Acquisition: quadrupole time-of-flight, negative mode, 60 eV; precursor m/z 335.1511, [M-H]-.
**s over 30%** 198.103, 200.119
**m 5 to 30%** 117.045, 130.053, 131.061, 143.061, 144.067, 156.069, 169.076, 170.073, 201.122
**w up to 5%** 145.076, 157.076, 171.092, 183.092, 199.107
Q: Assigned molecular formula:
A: C19H20N4O2
Q: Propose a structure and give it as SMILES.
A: Cc1ccc(C(=O)N2CCC(c3nc4ccccc4[nH]3)CC2)c(=O)[nH]1
Q: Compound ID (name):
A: 3-[4-(1H-1,3-benzodiazol-2-yl)piperidine-1-carbonyl]-6-methyl-1,2-dihydropyridin-2-one
